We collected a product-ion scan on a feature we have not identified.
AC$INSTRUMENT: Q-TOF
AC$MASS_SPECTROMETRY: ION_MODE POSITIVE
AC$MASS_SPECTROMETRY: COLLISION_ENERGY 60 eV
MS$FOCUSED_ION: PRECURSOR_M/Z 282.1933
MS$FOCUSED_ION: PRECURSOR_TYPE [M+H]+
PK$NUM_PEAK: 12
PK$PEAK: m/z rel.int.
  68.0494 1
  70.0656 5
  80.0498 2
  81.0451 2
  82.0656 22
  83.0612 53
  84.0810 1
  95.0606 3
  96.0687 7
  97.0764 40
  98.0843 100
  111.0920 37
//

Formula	C13H23N5O2
Smiles	C(c1nnc(C)o1)N1CCN(CC(=O)NCCC)CC1
